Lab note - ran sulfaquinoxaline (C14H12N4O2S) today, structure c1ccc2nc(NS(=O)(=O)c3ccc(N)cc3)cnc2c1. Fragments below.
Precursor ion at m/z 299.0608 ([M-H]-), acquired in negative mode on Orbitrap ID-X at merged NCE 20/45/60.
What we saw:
117.0453 45
142.0405 66
143.0484 28
144.0562 148
208.0871 26
233.0823 25
235.0981 20
299.0593 999
